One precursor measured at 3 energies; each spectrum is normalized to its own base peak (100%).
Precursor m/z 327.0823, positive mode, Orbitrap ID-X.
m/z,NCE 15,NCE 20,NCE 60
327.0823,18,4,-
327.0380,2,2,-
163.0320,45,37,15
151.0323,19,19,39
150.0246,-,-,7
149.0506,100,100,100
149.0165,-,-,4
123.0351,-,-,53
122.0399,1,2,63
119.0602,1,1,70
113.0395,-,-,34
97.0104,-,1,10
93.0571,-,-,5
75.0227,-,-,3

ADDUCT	[M+H]+
FRAGMENTS	163.0320 C8H7N2S+; 151.0323 C7H7N2S+; 119.0602 C7H7N2+
FORMULA	C15H11FN6S
SMILES	Fc1ccc(-n2nnnc2CSc2nc3ccccc3[nH]2)cc1
NAME	1H-benzimidazol-2-yl [1-(4-fluorophenyl)-1H-tetraazol-5-yl]methyl sulfide
